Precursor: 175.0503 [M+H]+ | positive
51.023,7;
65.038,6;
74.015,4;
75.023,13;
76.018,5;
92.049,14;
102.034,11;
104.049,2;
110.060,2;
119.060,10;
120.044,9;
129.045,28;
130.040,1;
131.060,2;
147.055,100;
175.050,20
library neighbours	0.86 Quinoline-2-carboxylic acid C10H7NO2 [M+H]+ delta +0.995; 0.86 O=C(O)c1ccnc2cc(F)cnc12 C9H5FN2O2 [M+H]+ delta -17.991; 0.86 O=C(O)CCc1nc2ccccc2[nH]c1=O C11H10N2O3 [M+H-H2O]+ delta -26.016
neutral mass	174.0429
formula	C9H6N2O2
precursor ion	C9H7N2O2+
smiles	O=C(O)c1ccc2cccnc2n1
instrument	Orbitrap ID-X, MSn scans merged into one pseudo-MS2
collision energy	merged NCE 20/30/40/60
